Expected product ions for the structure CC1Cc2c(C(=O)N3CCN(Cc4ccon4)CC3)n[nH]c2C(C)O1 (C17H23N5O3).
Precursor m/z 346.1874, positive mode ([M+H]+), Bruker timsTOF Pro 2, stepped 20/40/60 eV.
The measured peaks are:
Major (above 30% of base peak) at m/z 135.0557	168.1137	179.0821	346.1875.
Moderate (5-30%) at m/z 67.0179	77.0386	99.0919	134.0718	178.0980	222.1241	277.1658	303.1450.
Collision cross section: 190.0
